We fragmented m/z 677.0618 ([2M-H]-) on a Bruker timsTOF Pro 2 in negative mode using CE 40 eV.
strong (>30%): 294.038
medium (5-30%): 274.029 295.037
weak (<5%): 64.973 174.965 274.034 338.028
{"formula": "C12H15ClFNO5S", "fragments": "294.038 C11H14ClFNO3S-", "smiles": "O=S(=O)(NCC(C)(C)F)c1cc(Cl)cc(C(=O)O)c1OC"}
